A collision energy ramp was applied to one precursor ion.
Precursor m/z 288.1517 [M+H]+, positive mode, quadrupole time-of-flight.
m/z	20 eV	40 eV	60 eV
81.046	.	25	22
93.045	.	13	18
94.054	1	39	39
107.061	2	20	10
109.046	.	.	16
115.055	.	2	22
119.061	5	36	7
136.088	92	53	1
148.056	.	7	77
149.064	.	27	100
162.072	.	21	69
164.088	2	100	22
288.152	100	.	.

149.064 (C9H8FN+) becomes the base peak at high energy, while 288.152 (C16H19FN3O+) holds that role at low energy.
formula: C16H18FN3O
smiles: Cc1cc(C2CN(Cc3ncccn3)CCO2)ccc1F
